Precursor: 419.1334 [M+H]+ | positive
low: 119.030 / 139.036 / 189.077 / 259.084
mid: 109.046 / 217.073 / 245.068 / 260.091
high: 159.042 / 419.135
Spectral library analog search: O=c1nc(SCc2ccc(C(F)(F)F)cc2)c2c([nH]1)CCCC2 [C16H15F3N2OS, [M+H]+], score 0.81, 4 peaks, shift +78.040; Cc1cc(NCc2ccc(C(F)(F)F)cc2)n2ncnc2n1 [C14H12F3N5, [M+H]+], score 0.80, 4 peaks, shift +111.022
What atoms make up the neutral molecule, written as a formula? C20H17F3N4O3
Which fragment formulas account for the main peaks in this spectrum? 245.068 C11H9N4O3+; 159.042 C8H6F3+
Precursor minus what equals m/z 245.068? C9H9F3
Unsaturation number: 13
Structure, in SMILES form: COc1cc2c(cc1OC)n(Cc1cccc(C(F)(F)F)c1)c(=O)n1nc(C)nc21
MS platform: Bruker timsTOF Pro 2
Collision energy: stepped 20/40/60 eV
Collision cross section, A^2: 194.7
